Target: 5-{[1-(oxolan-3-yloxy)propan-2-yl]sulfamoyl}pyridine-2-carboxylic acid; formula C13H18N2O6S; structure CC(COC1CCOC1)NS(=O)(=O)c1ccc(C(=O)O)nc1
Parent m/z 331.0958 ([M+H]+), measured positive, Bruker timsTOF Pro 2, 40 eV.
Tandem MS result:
69.033:247[C4H5O+] 71.049:486[C4H7O+] 78.034:160[C5H4N+] 94.029:346[C5H4NO+] 98.060:123[C5H8NO+] 106.029:148[C6H4NO+] 122.024:999[C6H4NO2+] 136.076:157 138.022:239[C3H8NO3S+] 138.056:172 157.007:246[C5H5N2O2S+] 157.991:160[C5H4NO3S+] 181.098:308 187.017:129[C6H7N2O3S+] 193.098:146 215.049:217[C8H11N2O3S+]
